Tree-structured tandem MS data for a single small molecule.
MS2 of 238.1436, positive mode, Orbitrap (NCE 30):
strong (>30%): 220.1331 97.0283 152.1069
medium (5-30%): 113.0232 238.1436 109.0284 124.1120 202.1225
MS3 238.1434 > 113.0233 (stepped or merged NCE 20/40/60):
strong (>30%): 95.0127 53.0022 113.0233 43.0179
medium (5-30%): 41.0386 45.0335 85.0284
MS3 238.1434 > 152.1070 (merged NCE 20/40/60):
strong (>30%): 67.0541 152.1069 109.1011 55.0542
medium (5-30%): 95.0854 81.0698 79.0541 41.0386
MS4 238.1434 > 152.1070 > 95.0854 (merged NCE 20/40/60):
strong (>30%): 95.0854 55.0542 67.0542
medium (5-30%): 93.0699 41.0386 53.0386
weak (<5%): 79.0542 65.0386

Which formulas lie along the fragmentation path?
C13H20NO3+ -(C8H15N)-> C5H5O3+
C13H20NO3+ -(C4H6O2)-> C9H14NO+ -(C2H3NO)-> C7H11+
adduct: [M+H]+
formula: C13H19NO3
smiles: O=C(O)C1(C(=O)N2CC3CCCCC3C2)CC1
